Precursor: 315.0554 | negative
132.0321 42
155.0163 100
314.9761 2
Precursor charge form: [M-H]-
Molecular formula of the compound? C14H12N4O3S
What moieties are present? sulfonamide, benzene ring
In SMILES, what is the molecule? n1nc2ccccc2c(=O)n1NS(=O)(=O)c1ccc(C)cc1
Exam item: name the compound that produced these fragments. 4-methyl-N-(4-oxo-1,2,3-benzotriazin-3(4H)-yl)benzenesulfonamide
MS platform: Orbitrap ID-X
CE: 15% (normalized)
